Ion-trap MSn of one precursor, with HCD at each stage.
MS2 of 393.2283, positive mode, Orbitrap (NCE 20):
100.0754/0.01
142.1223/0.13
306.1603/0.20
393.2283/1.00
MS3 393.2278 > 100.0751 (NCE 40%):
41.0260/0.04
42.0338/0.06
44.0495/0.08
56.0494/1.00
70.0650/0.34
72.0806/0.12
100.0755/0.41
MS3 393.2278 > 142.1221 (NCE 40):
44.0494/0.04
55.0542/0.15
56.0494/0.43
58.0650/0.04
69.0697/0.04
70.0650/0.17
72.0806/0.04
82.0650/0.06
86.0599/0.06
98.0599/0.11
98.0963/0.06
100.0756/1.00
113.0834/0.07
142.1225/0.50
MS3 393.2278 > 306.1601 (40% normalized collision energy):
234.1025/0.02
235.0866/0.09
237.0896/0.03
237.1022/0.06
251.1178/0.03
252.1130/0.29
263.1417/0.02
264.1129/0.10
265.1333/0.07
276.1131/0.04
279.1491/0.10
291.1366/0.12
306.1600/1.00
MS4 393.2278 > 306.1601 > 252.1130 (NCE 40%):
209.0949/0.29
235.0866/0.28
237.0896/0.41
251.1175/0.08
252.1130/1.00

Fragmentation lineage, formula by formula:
C23H29N4O2+ -(C18H19N3O)-> C5H10NO+
C23H29N4O2+ -(C15H13N3O)-> C8H16NO+
C23H29N4O2+ -(C4H9NO)-> C19H20N3O+ -(C4H6)-> C15H14N3O+
ADDUCT: [M+H]+
FORMULA: C23H28N4O2
SMILES: CCC(CN1CCOCC1)Nc1nc(-c2ccc(OC)cc2)nc2ccccc12
NAME: 2-(4-METHOXYPHENYL)-N-[1-(MORPHOLIN-4-YL)BUTAN-2-YL]QUINAZOLIN-4-AMINE
